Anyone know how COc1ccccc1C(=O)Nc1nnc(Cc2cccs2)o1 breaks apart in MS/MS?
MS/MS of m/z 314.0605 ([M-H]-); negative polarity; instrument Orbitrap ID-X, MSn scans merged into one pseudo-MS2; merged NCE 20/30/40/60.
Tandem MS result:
# Strong (30-100%)
175.0504
# Medium (5-30%)
314.0606, 165.0119 [C7H5N2OS-], 160.0270, 132.0322, 117.0215 [C7H3NO-], 89.0267 [C6H3N-], 41.9982 [CNO-], 40.0064 [CN2-]
# Weak (0-5%)
190.0616 [C9H8N3O2-], 122.9905
